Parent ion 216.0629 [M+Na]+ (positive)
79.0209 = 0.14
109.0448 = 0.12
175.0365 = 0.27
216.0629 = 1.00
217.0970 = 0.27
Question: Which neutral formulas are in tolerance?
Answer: C8H13F2NS (0.0 ppm), C10H11NO3 (-1.1 ppm), C5H12ClN5O (+3.3 ppm)
Question: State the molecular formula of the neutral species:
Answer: C10H11NO3
Question: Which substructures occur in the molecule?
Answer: carboxylic acid; amide; benzene ring
Question: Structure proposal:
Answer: CC(=O)Nc1ccccc1CC(=O)O
Question: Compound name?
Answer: 2-(2-acetamidophenyl)acetic acid
Question: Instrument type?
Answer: Orbitrap ID-X
Question: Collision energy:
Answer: 20% (normalized)
